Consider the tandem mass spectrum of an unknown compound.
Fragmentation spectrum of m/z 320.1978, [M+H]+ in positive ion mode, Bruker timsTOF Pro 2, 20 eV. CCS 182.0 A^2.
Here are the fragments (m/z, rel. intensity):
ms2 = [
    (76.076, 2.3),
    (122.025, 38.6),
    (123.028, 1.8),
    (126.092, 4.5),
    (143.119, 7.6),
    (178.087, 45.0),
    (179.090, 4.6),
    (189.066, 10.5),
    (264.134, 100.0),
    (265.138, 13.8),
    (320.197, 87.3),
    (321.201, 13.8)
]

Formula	C17H25N3O3
Groups	amide; tertiary amine; pyridine; morpholine; pyrrolidine
Smiles	CC(C)COc1ncccc1C(=O)N1CC2OCCN(C)C2C1
